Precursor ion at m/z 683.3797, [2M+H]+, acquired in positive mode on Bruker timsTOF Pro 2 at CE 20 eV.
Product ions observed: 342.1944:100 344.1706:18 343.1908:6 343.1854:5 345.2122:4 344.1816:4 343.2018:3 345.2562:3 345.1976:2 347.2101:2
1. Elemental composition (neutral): C18H23N5O2
